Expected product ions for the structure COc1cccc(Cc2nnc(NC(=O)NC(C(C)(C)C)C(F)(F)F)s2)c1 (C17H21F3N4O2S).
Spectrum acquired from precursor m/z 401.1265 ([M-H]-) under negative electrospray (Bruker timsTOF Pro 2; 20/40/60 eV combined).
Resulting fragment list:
ABUNDANT [>30%]:
220.055 [C10H10N3OS-],401.126 [C17H20F3N4O2S-]
LESS ABUNDANT [5-30%]:
72.988,163.010,381.122 [C17H19F2N4O2S-]
LOW ABUNDANCE [<5%]:
162.002,361.116 [C17H18FN4O2S-]
